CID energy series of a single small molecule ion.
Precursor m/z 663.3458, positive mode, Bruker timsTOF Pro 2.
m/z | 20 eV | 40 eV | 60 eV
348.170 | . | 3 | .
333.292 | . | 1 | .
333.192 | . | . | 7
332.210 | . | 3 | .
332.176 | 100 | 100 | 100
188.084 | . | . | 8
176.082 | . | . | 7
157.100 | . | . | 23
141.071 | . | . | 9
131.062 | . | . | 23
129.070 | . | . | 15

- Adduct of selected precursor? [2M+H]+
- Label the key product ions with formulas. 332.176 C21H22N3O+; 131.062 C8H7N2+; 129.070 C10H9+
- Molecular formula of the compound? C21H21N3O
- Assigned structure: O=C(Cc1c[nH]c2ncccc12)NCC1CC12CCc1ccccc12
